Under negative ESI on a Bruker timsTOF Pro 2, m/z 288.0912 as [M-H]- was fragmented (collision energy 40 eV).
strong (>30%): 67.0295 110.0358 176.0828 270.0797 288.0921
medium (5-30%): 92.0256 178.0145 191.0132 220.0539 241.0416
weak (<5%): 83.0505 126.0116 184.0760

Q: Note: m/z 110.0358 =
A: C4H4N3O-
Q: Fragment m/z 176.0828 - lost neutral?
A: C6H5Cl
Q: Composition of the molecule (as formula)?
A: C15H16ClN3O
Q: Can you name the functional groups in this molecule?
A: amide, benzene ring, pyrazole, aryl chloride
Q: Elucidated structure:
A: O=C(NC1(c2cccc(Cl)c2)CCCC1)c1cc[nH]n1
